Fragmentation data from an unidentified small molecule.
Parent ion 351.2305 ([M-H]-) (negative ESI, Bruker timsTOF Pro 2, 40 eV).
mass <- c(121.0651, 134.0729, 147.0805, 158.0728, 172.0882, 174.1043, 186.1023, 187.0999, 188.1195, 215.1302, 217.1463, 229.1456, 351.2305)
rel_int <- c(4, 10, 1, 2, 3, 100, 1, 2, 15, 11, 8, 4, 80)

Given [M-H]-, one obtains M = 351.2305 + 1.0073 = 352.2378 Da.
27 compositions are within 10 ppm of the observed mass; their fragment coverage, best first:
C20H28N6 +0.7 ppm, 99%
C17H29FN6O -2.6 ppm, 99%
C17H32N6S -8.9 ppm, 99%
C19H33ClN4 -4.5 ppm, 86%
C19H32N2O4 +4.5 ppm, 15%
Result: C20H28N6 (+0.7 ppm, RDBE 10). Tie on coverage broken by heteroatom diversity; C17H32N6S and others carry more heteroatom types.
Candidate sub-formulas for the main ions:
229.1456 C13H17N4-, loss of C7H10N2
217.1463 C12H17N4-, loss of C8H10N2
215.1302 C12H15N4-, loss of C8H12N2
188.1195 C11H14N3-, loss of C9H13N3
174.1043 C10H12N3-, loss of C10H15N3
134.0729 C7H8N3-, loss of C13H19N3
121.0651 C6H7N3-, loss of C14H20N3
Substructures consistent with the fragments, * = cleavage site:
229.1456 *CN1CC(c2nc(C3CC3)n[nH]2)C(C2CC2)C1
217.1463 *N1CC(c2nc(C3CC3)n[nH]2)C(C2CC2)C1
215.1302 *N1CC(c2nc(C3CC3)n[nH]2)C(C2CC2)C1
174.1043 *C(c1nc(C2CC2)n[nH]1)C(*)C1CC1
The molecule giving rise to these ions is c1cc(CN2CC(c3nc(C4CC4)n[nH]3)C(C3CC3)C2)n(CC2CC2)n1 (C20H28N6).
